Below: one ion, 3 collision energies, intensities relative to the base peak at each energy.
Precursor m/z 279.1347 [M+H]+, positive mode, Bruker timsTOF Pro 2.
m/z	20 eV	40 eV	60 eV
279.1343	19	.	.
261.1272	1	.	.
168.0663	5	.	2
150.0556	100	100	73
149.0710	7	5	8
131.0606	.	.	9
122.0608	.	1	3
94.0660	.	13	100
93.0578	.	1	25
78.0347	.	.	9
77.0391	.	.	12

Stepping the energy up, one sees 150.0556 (C8H8NO2+) lose its lead to 94.0660 (C6H8N+).
Interpreted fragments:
150.0556 C8H8NO2+, 94.0660 C6H8N+, 93.0578 C6H7N+, 77.0391 C6H5+
What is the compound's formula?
C14H18N2O4
Resolved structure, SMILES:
Cc1cc(C)c(C(=O)NC2CCC(C(=O)O)C2)c(=O)[nH]1
Library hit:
(1S,3R)-3-(4,6-dimethyl-2-oxo-1,2-dihydropyridine-3-amido)cyclopentane-1-carboxylic acid
